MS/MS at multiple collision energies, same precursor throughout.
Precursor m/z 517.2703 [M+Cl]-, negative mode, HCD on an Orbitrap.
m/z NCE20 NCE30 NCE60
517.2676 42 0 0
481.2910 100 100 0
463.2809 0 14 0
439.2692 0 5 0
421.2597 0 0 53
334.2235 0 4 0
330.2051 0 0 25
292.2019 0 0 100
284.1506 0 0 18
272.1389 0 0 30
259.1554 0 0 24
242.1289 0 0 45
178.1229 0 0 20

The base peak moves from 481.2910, C26H37N6O3-, at the lowest energy to 292.2019, C16H26N3O2-, at the highest.
FRAGMENTS: 481.2910 C26H37N6O3-; 463.2809 C26H35N6O2-; 421.2597 C25H33N4O2-; 292.2019 C16H26N3O2-; 259.1554 C14H19N4O-; 242.1289 C14H16N3O-; 178.1229 C11H16NO-
FORMULA: C26H38N6O3
CLASS: Carboxylic acids and derivatives / Amino acids, peptides, and analogues
SMILES: NC(=O)C(Cc1ccccc1)NC(=O)C(CCCN=C(N)N)NC(=O)C12CC3CC(CC(C3)C1)C2
